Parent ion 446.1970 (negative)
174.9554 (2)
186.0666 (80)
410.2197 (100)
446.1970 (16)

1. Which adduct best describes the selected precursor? [M+Cl]-
2. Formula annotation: C22H29N5O3
3. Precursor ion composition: C22H29ClN5O3-
4. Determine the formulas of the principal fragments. 410.2197 C22H28N5O3-; 186.0666 C10H8N3O-
5. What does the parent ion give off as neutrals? ClH (hydrogen chloride) to 410.2197
6. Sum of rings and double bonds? 11
7. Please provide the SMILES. CCC(CC)C(=O)N1CCC(NC(=O)Nc2ccc(Oc3cccnc3)nc2)CC1
8. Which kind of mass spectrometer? Orbitrap ID-X
9. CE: NCE 20
